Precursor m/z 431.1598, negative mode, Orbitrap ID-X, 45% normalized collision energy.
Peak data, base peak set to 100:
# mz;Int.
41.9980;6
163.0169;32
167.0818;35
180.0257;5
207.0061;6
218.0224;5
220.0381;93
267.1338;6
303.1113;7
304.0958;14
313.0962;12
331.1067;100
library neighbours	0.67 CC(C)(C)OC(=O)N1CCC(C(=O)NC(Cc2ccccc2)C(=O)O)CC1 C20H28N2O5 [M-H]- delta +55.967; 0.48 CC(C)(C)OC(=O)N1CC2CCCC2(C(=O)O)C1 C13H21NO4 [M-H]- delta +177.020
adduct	[M-H]-
neutral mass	432.1672
formula	C20H24F4N2O4
groups	amide; ketone; carbamate; benzene ring; piperidine; trifluoromethyl; aryl fluoride
smiles	CC(C)(C)OC(=O)N1CCC(C(=O)NCC(=O)c2ccc(F)c(C(F)(F)F)c2)CC1
